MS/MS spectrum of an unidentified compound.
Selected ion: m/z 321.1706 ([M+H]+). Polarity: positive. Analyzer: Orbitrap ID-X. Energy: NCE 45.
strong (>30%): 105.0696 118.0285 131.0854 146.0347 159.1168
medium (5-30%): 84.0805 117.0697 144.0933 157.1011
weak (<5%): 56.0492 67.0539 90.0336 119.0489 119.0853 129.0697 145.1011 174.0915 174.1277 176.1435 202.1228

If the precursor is [M+H]+, then M = 321.1706 - 1.0073 = 320.1633 Da.
Neutral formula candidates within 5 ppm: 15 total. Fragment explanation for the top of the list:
C9H18F2N10O 0.0 ppm, 63%
C19H20N4O -1.2 ppm, 100%
C16H21FN4O2 -4.8 ppm, 100%
Coverage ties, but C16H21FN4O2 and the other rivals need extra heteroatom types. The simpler C19H20N4O is right (-1.2 ppm; RDBE 12).
MS2 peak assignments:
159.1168 C12H15+, loss of C7H6N4O
146.0347 C7H4N3O+, loss of C12H17N
131.0854 C10H11+, loss of C9H10N4O
117.0697 C9H9+, loss of C10H12N4O
105.0696 C8H9+, loss of C11H12N4O
The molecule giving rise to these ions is Cc1ccccc1C1CCN(C(=O)c2ccc3n[nH]nc3c2)CC1 (C19H20N4O).
